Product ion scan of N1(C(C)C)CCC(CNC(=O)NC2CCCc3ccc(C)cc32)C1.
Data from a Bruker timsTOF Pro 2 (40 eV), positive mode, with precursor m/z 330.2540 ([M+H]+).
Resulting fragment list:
mz[82.0650] = 5
mz[84.0807] = 8
mz[101.1074] = 2
mz[105.0701] = 6
mz[117.0701] = 3
mz[126.1280] = 16
mz[127.0868] = 20
mz[130.0778] = 5
mz[143.1547] = 23
mz[145.1017] = 100
mz[169.1341] = 53
CCS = 182.7
